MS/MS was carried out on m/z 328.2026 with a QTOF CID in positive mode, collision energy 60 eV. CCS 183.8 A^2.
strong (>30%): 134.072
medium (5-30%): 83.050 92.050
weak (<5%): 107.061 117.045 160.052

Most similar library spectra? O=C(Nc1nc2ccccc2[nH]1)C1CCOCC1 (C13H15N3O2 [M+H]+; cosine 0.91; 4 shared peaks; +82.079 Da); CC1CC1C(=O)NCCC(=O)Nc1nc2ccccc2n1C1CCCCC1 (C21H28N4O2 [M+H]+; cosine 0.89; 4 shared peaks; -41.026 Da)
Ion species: [M+H]+
Neutral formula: C19H25N3O2
Major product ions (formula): 134.072 C7H8N3+, 92.050 C6H6N+, 83.050 C5H7O+
Structure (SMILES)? C1(CC(=O)Nc2nc3ccccc3n2C2CCCC2)CCOCC1
